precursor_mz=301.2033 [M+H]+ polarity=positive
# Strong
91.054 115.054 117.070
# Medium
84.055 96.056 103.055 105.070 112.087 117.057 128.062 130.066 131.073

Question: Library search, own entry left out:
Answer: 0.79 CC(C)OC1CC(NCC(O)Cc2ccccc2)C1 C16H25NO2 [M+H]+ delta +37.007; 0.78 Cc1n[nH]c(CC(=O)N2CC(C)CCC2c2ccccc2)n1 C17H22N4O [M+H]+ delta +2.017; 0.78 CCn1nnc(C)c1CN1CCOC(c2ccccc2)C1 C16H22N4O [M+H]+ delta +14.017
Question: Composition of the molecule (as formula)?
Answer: C17H24N4O
Question: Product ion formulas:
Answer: 117.070 C9H9+; 115.054 C9H7+; 91.054 C7H7+
Question: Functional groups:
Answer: tertiary amine, benzene ring, morpholine
Question: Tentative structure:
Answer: CCn1nnc(C)c1CN1CCOC(C)(c2ccccc2)C1
Question: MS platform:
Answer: Bruker timsTOF Pro 2
Question: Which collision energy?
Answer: 60 eV
Question: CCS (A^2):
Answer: 170.8
